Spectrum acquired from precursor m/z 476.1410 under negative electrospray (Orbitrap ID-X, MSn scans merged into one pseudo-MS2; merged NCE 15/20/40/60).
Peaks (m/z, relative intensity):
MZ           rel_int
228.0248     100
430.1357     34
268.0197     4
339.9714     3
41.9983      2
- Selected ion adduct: [M+HCOO]-
- Determine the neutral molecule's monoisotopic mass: 431.1432
- Formulas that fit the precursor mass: C20H19F6N3O (-1.0 ppm), C13H28ClFN7O2PS (-1.7 ppm), C16H26F4N3O2PS (+2.0 ppm), C12H26F4N3O7P (-3.8 ppm), C15H31ClN3O5PS (+4.0 ppm); 90 CHNOPSFCl formulas within 5 ppm
- So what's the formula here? C20H19F6N3O
- Notable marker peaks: 41.9983 = cyanate
- Rings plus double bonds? 10
- Output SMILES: O=C(CN1CCN(c2ccccc2)CC1)Nc1cc(C(F)(F)F)cc(C(F)(F)F)c1
